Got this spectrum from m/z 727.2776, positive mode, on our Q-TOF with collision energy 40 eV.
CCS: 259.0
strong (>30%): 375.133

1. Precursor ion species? [2M+Na]+
2. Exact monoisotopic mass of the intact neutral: 352.1432
3. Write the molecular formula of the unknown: C15H23F3N2O2S
